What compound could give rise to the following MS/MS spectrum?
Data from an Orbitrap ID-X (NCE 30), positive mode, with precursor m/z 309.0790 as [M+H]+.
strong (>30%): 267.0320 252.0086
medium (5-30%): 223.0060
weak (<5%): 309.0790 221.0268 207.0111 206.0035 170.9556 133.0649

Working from [M+H]+: M = 309.0790 - 1.0073 = 308.0717 Da.
Mass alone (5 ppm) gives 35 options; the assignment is C15H16O5S, error -0.4 ppm, RDBE 8.
So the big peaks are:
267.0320 C12H11O5S+, loss of propene (C3H6)
252.0086 C11H8O5S+, loss of C4H9
223.0060 C10H7O4S+, loss of C5H10O
Observed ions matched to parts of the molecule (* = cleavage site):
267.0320 *OC(=O)c1cc2ccc(OC)c(OC)c2c(=O)s1
The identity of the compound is COc1ccc2cc(C(=O)OC(C)C)sc(=O)c2c1OC, formula C15H16O5S.
Can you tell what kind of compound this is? Organoheterocyclic compounds / Isothiochromenes
